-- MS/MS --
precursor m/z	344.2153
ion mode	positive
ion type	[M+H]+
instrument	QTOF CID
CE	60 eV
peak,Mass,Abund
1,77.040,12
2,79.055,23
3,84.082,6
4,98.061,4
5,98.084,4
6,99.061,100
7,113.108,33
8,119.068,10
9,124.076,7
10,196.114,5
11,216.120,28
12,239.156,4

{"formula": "C17H27F2N3O2", "smiles": "CC(C(=O)NC1CC1)N1CCN(C(=O)C2CCC(F)(F)CC2)CC1"}
